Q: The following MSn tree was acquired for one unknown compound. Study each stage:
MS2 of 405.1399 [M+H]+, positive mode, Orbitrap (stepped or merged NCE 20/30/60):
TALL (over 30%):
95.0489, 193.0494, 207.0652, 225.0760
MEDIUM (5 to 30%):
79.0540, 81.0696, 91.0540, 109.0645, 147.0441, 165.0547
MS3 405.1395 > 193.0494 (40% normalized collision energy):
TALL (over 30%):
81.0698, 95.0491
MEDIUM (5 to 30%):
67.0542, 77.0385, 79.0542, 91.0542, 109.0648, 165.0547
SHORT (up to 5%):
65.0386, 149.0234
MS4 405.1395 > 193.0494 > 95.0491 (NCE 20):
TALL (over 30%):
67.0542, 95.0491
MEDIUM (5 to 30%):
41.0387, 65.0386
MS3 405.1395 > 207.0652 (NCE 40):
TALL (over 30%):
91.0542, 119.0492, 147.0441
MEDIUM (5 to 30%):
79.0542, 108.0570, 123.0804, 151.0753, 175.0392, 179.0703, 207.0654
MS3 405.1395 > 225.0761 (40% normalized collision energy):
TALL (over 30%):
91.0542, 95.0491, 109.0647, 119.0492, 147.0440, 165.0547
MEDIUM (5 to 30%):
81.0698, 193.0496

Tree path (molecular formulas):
C17H25O11+ -(C7H16O7)-> C10H9O4+ -(C4H2O3)-> C6H7O+
C17H25O11+ -(C6H14O7)-> C11H11O4+
C17H25O11+ -(C6H12O6)-> C11H13O5+
Candidate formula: C17H24O11
Natural-product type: Terpenoids / Monoterpenoids
What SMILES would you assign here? COC(=O)C1=COC(OC2OC(CO)C(O)C(O)C2O)C2C(C)CC(=O)C12O
Title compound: Hastatoside
